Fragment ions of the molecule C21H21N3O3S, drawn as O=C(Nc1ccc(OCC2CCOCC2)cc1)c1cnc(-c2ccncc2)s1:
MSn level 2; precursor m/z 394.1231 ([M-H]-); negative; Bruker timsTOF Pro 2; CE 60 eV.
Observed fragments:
tall (>30%): 161.0183
medium (5-30%): 294.0349, 295.0402
short (<5%): 189.9947
